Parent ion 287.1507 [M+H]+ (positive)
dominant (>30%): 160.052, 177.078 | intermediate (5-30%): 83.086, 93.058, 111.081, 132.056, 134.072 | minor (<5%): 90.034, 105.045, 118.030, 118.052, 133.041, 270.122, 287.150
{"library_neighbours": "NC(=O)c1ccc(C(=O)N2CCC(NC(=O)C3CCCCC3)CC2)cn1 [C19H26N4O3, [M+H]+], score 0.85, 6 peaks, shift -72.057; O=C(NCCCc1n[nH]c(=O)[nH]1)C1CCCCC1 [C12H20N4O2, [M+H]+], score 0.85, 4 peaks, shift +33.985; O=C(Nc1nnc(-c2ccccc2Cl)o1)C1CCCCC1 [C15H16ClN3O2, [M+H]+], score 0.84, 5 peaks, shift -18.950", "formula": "C15H18N4O2", "fragments": "177.078 C8H9N4O+, 160.052 C8H6N3O+, 83.086 C6H11+", "groups": "urea, benzene ring", "name": "{4-[5-(cyclopentylmethyl)-1,2,4-oxadiazol-3-yl]phenyl}urea", "smiles": "NC(=O)Nc1ccc(-c2noc(CC3CCCC3)n2)cc1", "instrument": "Bruker timsTOF Pro 2", "collision_energy": "stepped 20/40/60 eV", "ccs": "252.0"}
